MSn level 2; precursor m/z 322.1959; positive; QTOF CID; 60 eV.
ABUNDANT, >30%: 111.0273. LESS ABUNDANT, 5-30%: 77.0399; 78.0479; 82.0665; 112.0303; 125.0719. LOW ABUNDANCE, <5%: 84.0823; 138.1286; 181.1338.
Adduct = [M+H]+
Formula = C17H27N3OS
Smiles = C=C(C)CN1CCC(NC(=O)N(C)Cc2ccc(C)s2)CC1
